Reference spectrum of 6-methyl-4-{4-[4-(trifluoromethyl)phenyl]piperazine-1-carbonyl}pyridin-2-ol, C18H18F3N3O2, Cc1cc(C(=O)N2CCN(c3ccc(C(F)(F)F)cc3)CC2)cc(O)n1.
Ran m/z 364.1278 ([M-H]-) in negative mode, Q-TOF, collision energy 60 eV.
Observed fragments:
above 30% of base peak at m/z 150.0562; 108.0441; 80.0492.
5-30% at m/z 232.0598; 163.0846; 154.0481; 126.0348; 107.0366.
below 5% at m/z 252.0640; 160.0372.
CCS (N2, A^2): 195.5
